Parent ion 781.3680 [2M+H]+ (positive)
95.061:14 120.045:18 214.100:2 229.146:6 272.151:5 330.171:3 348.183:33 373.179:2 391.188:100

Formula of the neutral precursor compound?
C21H22N6O2
Substructures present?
amide, aniline nitrogen, urea, benzene ring, imidazole
Structure, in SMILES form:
Cn1ccnc1CNc1ccc(C(=O)Nc2ccc3c(c2)N(C(N)=O)CC3)cc1
MS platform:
Bruker timsTOF Pro 2
Energy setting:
stepped 20/40/60 eV
Collision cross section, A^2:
276.5
